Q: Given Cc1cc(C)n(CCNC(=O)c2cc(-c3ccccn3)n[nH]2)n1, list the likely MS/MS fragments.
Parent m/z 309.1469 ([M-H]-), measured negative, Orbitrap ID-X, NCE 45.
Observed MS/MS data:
# high (over 30%)
95.0608 [C5H7N2-] 144.0559 [C8H6N3-]
# mid (5 to 30%)
40.0187 [C2H2N-] 41.9980 [CNO-] 103.0295 [C6H3N2-] 183.0667 [C10H7N4-] 213.0772 [C11H9N4O-]
# low (up to 5%)
309.1459 [C16H17N6O-]
